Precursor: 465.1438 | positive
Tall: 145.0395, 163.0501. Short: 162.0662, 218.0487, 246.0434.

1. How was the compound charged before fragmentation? [M+H]+
2. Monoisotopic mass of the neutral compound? 464.1364
3. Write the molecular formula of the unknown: C23H21ClN6O3
4. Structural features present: amide; methoxy; pyridine; imidazole; pyrimidine; aryl chloride
5. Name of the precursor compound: THPP-1
6. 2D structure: COCCOc1nc(-c2ccc(Cl)nc2)nc2c1CN(C(=O)c1ncn3ccccc13)CC2
7. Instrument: Orbitrap ID-X
8. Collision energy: NCE 30%
